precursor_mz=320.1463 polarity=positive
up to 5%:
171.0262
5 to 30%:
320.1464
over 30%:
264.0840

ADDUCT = [M+H]+
FORMULA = C18H19F2NO2
PRECURSOR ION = C18H20F2NO2+
FRAGMENTS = 264.0840 C14H12F2NO2+; 171.0262 C8H5F2O2+
NAME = N-(2-tert-butylphenyl)-4-(difluoromethoxy)benzamide
SMILES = CC(C)(C)c1ccccc1NC(=O)c1ccc(OC(F)F)cc1
INSTRUMENT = Bruker timsTOF Pro 2
COLLISION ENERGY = 20 eV
CCS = 173.8
